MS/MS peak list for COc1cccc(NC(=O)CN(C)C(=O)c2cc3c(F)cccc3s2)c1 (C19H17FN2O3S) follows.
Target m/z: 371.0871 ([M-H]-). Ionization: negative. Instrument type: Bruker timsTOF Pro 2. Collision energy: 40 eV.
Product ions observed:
ABUNDANT [> 30 %]: 151.0015 [C8H4FS-]. LESS ABUNDANT [5–30 %]: 122.0609 [C7H8NO-]	165.0184	204.0543 [C10H8N2O3-]	232.9991. LOW ABUNDANCE [≤ 5 %]: 149.0491	207.0119	219.0794.
CCS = 210.9
